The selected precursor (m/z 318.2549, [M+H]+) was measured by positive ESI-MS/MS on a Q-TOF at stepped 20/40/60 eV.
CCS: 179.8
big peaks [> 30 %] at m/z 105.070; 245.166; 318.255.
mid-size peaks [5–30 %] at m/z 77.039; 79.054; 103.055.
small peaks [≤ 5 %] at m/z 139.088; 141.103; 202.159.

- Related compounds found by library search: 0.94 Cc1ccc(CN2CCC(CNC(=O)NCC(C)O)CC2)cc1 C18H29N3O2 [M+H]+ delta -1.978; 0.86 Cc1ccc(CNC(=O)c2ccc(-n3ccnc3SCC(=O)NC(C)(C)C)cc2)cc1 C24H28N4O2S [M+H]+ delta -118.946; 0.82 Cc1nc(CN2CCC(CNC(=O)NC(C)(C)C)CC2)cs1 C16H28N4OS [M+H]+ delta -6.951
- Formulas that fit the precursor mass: C16H32FN3O2 (-0.7 ppm), C19H31N3O (+2.9 ppm), C18H36ClNO (-2.9 ppm), C12H28FN9 (+7.7 ppm); 6 CHNOPSFCl formulas within 10 ppm
- Give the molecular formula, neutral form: C19H31N3O
- Any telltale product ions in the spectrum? 77.039 = phenyl
- Report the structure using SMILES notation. Cc1ccc(CN2CCC(CNC(=O)N(C)C(C)C)CC2)cc1
